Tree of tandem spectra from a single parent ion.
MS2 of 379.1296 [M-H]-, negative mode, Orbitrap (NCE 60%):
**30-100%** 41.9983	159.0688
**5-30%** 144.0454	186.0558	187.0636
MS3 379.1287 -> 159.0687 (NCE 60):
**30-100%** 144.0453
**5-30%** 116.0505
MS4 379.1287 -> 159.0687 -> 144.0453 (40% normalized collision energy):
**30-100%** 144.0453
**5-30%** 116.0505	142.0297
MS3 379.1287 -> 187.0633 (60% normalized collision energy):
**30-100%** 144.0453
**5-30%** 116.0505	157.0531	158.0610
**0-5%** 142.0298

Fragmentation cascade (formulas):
C21H19N2O5- -(C10H10NO3)-> C11H9NO2-
Molecular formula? C21H20N2O5
Which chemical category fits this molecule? Benzene and substituted derivatives / Phenoxyacetic acid derivatives
Compound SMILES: CCc1c(C(=O)C(N)=O)c2c(OCC(=O)O)cccc2n1Cc1ccccc1
Exam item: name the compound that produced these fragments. Varespladib
